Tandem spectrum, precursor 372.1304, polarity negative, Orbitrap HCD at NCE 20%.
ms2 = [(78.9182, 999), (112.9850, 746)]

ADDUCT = [M+Cl]-
NEUTRAL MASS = 337.1602
PRECURSOR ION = C17H21ClF2N3O2-
FORMULA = C17H21F2N3O2
RDBE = 8
GROUPS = urea, benzene ring, aryl fluoride
SMILES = CC(NC(=O)NCc1nc(C(C)(C)C)co1)c1cccc(F)c1F
